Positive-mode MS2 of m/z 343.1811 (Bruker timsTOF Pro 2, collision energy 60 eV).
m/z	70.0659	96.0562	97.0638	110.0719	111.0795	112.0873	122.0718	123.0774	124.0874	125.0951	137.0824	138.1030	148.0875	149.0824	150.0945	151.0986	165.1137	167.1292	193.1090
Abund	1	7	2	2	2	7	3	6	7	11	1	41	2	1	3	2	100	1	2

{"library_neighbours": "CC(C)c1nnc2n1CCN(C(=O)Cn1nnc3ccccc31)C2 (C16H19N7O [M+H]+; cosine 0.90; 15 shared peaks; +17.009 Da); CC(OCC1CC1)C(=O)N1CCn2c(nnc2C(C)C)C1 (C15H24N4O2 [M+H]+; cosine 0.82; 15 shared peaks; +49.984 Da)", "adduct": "[M+H]+", "formula": "C15H26N4O3S", "fragments": "165.1137 C8H13N4+; 138.1030 C7H12N3+; 124.0874 C6H10N3+; 112.0873 C5H10N3+; 96.0562 C4H6N3+", "rdbe": "5", "smiles": "CC(C)CCS(=O)(=O)CC(=O)N1CCn2c(nnc2C(C)C)C1"}
